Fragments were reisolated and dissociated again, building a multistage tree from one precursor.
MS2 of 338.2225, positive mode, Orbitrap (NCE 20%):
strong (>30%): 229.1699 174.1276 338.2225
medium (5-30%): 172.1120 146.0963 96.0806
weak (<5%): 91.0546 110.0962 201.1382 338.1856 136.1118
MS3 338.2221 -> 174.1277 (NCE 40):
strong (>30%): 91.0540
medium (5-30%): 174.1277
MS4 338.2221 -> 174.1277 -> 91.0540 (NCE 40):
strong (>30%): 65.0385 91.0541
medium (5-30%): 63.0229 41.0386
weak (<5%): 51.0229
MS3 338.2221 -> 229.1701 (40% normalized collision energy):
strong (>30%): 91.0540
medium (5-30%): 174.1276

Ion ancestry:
C21H28N3O+ -(C9H12N2O)-> C12H16N+ -(C5H9N)-> C7H7+
C21H28N3O+ -(C6H7NO)-> C15H21N2+
1. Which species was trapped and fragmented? [M+H]+
2. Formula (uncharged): C21H27N3O
3. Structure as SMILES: c1(C)cc(OC2CN(C3CCN(Cc4ccccc4)CC3)C2)ccn1
